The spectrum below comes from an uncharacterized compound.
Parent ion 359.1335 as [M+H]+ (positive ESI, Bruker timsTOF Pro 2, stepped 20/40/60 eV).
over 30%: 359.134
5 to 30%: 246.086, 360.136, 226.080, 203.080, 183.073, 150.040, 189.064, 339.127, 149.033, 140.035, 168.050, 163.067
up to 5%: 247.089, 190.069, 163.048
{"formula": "C15H17F3N4O3", "smiles": "COCc1cc(C(=O)NCC2CCc3nc(C(F)(F)F)cn3C2)no1"}
